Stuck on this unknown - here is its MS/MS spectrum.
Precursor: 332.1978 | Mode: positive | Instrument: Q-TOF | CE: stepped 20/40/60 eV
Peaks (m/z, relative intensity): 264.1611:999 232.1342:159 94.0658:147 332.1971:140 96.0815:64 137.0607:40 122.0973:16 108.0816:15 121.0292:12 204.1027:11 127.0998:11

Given [M+H]+, one obtains M = 332.1978 - 1.0073 = 331.1905 Da.
Formula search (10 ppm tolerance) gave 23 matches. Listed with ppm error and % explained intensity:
C15H26FN3O4 -0.6 ppm, 100%
C11H25N9OS +0.7 ppm, 100%
C18H25N3O3 +2.8 ppm, 100%
C13H26ClN7O +5.4 ppm, 100%
Result: C18H25N3O3 (+2.8 ppm, RDBE 8). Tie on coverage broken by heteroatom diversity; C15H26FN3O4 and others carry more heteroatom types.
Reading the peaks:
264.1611 C15H22NO3+, loss of C3H4N2
232.1342 C14H18NO2+, loss of C4H8N2O
137.0607 C8H9O2+, loss of C10H17N3O
96.0815 C6H10N+, loss of C12H16N2O3
94.0658 C6H8N+, loss of C12H18N2O3
The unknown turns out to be 2-[(4R)-1-[2-(2-ethoxyphenoxy)ethyl]-4-methoxypyrrolidin-2-yl]-1H-imidazole; its formula is C18H25N3O3 and its SMILES is CCOc1ccccc1OCCN1CC(OC)CC1c1ncc[nH]1.
